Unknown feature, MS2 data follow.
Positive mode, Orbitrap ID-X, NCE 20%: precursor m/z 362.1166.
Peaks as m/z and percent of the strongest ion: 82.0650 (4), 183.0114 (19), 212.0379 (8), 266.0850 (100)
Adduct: [M+H]+
Neutral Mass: 361.1096
Precursor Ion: C17H20N3O4S+
Fragments: 266.0850 C13H16NO3S+; 212.0379 C9H10NO3S+; 183.0114 C8H7O3S+; 82.0650 C5H8N+
Formula: C17H19N3O4S
Rdbe: 10
Groups: sulfonamide; benzene ring; piperidine
Smiles: O=S(=O)(c1ccc2c(c1)CCO2)N1CCCC(Oc2cccnn2)C1
